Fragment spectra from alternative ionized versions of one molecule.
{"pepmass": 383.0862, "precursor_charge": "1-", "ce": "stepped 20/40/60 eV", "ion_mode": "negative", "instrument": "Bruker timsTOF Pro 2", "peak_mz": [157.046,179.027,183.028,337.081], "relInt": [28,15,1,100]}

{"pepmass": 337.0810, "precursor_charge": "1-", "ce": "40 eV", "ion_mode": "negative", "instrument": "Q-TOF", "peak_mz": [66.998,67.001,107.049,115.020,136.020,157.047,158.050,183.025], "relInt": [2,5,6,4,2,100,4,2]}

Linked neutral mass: 338.0880 from 383.0862 as [M+HCOO]-, 338.0883 from 337.0810 as [M-H]-
1. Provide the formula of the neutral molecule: C16H13F3N2O3
2. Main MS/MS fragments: from the [M+HCOO]- precursor, 337.081 C16H12F3N2O3-; 179.027 C8H4FN2O2-; 157.046 C8H7F2O-
3. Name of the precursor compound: 5-{2-[3-(difluoromethoxy)phenyl]acetamido}-2-fluorobenzamide
4. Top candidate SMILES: c1(F)ccc(NC(=O)Cc2cccc(OC(F)F)c2)cc1C(N)=O
